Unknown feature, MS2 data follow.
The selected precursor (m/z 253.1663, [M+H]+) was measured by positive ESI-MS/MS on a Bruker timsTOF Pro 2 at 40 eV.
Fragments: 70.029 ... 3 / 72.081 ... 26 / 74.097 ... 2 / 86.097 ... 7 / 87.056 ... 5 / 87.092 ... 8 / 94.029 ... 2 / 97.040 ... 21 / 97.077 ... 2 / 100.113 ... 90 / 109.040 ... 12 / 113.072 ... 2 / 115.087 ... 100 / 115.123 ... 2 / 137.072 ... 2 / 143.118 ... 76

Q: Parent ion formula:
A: C12H21N4O2+
Q: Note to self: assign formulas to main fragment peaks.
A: 143.118 C7H15N2O+, 115.087 C5H11N2O+, 100.113 C6H14N+, 97.040 C4H5N2O+, 72.081 C4H10N+
Q: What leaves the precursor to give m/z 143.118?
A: C5H6N2O
Q: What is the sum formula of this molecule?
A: C12H20N4O2
Q: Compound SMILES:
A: C(=O)(NCCN(CC)CC)c1nc(C2CC2)no1
